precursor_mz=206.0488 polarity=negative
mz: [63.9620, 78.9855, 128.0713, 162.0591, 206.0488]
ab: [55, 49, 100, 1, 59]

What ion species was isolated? [M-H]-. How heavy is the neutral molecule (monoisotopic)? 207.0565. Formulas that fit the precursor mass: C10H10ClN3 (-1.2 ppm), C8H6FN5O (+2.1 ppm), C7H13NO4S (-2.2 ppm), C5H7F2N5O2 (-3.4 ppm), C8H14FNS2 (+4.4 ppm). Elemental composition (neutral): C7H13NO4S. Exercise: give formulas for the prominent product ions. 128.0713 C6H10NO2-; 78.9855 CH3O2S-; 63.9620 O2S-. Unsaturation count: 2. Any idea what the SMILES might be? CS(=O)(=O)N1CCCCC1C(=O)O. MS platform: Orbitrap ID-X. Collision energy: NCE 20/30/60 merged.
